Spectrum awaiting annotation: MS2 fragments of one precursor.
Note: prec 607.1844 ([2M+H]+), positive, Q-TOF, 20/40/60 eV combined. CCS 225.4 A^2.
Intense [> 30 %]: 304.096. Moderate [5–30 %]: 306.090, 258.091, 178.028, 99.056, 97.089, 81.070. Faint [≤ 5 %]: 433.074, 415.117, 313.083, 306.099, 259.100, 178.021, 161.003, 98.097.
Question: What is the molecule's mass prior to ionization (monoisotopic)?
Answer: 303.0889
Question: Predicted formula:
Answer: C11H17N3O5S
Question: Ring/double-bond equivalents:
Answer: 5
Question: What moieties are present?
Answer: carboxylic acid; sulfonamide; pyrrolidine
Question: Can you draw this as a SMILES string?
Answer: O=C(O)C1CCC(C)(C)N1S(=O)(=O)c1c(N)noc1C
